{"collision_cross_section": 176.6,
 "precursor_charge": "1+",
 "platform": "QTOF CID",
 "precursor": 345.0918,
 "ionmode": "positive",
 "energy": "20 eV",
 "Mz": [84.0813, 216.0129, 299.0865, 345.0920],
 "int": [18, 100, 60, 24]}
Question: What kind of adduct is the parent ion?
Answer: [M+H]+
Question: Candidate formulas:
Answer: C14H17FN2O5S (+0.9 ppm), C16H14FN4O2P (+2.0 ppm), C16H19Cl2FN2O (-3.8 ppm), C16H19F2O2PS (+9.8 ppm), C9H15ClF2N6O4 (+9.8 ppm); 102 CHNOPSFCl formulas within 10 ppm
Question: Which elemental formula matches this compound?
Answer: C14H17FN2O5S
Question: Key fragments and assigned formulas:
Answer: 299.0865 C13H16FN2O3S+, 216.0129 C8H7FNO3S+, 84.0813 C5H10N+
Question: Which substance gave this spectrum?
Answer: 1-(4-fluoro-3-methanesulfonamidobenzoyl)-2-methylpyrrolidine-2-carboxylic acid
Question: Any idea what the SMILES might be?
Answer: CC1(C(=O)O)CCCN1C(=O)c1ccc(F)c(NS(C)(=O)=O)c1
